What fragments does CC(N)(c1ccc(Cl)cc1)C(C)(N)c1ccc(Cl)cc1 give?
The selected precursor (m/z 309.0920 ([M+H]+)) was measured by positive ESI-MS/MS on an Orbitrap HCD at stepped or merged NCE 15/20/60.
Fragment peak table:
292.0653 : 100.0 "C16H16Cl2N+"
125.0152 : 16.0 "C7H6Cl+"
145.0886 : 12.9 "C10H11N+"
130.0652 : 8.4
225.0466 : 8.3
153.0465 : 7.7
277.0421 : 5.9 "C15H13Cl2N+"
144.0809 : 5.7 "C10H10N+"
276.0343 : 5.3 "C15H12Cl2N+"
140.0262 : 4.6 "C7H7ClN+"
309.0918 : 4.1 "C16H19Cl2N2+"
113.0152 : 3.3 "C6H6Cl+"
